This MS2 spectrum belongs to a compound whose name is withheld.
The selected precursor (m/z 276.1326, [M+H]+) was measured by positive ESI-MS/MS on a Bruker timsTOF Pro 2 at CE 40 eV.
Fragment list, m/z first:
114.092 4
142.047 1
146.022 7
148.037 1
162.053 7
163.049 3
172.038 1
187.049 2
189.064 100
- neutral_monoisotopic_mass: 275.1245
- Formula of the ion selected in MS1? C12H17F3N3O+
- Which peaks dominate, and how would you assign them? 189.064 C8H8F3N2+; 163.049 C6H6F3N2+; 146.022 C6H3F3N+; 114.092 C6H12NO+
- How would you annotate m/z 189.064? C8H8F3N2+
- Losses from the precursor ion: C4H9NO (morpholine) to 189.064
- Give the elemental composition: C12H16F3N3O
- How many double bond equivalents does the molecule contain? 5
- Which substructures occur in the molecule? tertiary amine, aniline nitrogen, pyridine, morpholine, trifluoromethyl
- Structure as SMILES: FC(F)(F)c1ccc(NCCN2CCOCC2)nc1
